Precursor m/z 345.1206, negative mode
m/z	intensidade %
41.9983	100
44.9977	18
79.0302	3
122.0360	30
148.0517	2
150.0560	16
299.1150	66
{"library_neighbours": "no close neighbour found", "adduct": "[M+HCOO]-", "neutral_mass": "300.1222", "candidate_formulas": "C15H16N4O3 (+0.5 ppm), C13H18F2N4S (+1.2 ppm), C12H25FO3S2 (-1.7 ppm), C9H22Cl2N6O (-2.7 ppm); 20 CHNOPSFCl formulas within 5 ppm", "formula": "C15H16N4O3", "fragments": "299.1150 C15H15N4O3-, 122.0360 C5H4N3O-, 41.9983 CNO-", "diagnostic_ions": "41.9983 = cyanate", "smiles": "COc1cccc(C(=O)NCCNC(=O)c2cnccn2)c1", "instrument": "Orbitrap ID-X, MSn scans merged into one pseudo-MS2", "collision_energy": "merged NCE 15/20/40/60"}
